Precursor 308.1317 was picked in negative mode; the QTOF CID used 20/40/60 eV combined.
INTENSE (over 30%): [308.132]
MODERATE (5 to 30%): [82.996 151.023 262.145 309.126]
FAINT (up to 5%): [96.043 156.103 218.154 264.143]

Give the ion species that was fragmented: [M-H]-. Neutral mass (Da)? 309.1399. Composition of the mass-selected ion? C16H22NO3S-. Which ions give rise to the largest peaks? 151.023 C8H7OS-, 82.996 C4H3S-. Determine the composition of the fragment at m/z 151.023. C8H7OS-. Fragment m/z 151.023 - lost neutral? C8H15NO2. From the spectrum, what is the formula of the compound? C16H23NO3S. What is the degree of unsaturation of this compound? 6. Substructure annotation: carboxylic acid; amide; piperidine; thiophene. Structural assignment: CC(Cc1cccs1)C(=O)N1CCCC(CCC(=O)O)C1.
